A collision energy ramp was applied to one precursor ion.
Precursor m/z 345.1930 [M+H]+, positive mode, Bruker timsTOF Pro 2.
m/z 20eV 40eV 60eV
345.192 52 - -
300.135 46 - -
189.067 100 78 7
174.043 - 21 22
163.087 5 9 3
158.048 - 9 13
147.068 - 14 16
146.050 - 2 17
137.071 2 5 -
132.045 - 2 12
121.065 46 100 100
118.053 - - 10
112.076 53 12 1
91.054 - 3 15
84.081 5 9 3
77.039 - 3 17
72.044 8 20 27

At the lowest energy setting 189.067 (C10H9N2O2+) is the base peak; at the highest, 121.065 (C8H9O+) is.
Q: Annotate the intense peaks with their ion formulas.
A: 300.135 C16H18N3O3+; 189.067 C10H9N2O2+; 174.043 C9H6N2O2+; 158.048 C9H6N2O+; 147.068 C7H7N4+; 132.045 C8H6NO+; 121.065 C8H9O+; 118.053 C7H6N2+
Q: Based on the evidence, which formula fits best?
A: C18H24N4O3
Q: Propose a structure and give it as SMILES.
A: COc1ccc(Cc2noc(C3CCN(C(=O)N(C)C)CC3)n2)cc1
Q: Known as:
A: 4-{3-[(4-methoxyphenyl)methyl]-1,2,4-oxadiazol-5-yl}-N,N-dimethylpiperidine-1-carboxamide
